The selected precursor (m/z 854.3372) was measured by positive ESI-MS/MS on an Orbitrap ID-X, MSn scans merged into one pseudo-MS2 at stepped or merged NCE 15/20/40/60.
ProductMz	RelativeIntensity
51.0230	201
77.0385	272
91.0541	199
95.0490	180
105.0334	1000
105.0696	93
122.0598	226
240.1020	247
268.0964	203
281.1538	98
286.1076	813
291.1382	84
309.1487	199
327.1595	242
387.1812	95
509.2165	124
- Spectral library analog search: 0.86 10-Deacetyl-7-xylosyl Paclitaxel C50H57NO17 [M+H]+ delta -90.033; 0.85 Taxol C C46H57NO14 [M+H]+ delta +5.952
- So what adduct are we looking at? [M+H]+
- Candidate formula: C47H51NO14
- Calc. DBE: 23
